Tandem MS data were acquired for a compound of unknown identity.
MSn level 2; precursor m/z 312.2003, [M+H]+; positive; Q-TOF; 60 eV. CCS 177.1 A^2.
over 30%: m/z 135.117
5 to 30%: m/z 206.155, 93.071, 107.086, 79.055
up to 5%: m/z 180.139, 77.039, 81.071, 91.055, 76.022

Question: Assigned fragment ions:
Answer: 206.155 C13H20NO+, 135.117 C10H15+, 93.071 C7H9+
Question: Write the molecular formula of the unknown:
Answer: C17H29NO2S
Question: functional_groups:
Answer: amide
Question: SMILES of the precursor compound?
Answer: CC(C)(C)S(=O)CCNC(=O)C12CC3CC(CC(C3)C1)C2
